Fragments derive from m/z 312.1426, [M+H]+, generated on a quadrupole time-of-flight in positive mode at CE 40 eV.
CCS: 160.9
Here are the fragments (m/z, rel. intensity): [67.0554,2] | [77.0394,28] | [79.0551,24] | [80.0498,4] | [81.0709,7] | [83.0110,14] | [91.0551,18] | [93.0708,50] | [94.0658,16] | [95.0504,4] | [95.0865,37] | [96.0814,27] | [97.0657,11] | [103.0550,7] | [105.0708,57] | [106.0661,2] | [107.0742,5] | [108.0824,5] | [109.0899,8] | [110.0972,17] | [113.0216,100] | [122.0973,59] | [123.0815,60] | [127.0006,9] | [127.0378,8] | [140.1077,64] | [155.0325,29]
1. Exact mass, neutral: 311.1344
2. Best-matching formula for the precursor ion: C13H21F3NO4+
3. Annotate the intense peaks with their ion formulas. 155.0325 C5H6F3O2+; 140.1077 C8H14NO+; 113.0216 C3H4F3O+; 95.0865 C7H11+; 77.0394 C3H6FO+
4. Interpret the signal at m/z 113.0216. C3H4F3O+
5. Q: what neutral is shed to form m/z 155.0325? C8H15NO2
6. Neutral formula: C13H20F3NO4
7. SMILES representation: O=C(CCOCC(F)(F)F)NC1CC(O)C12CCOCC2
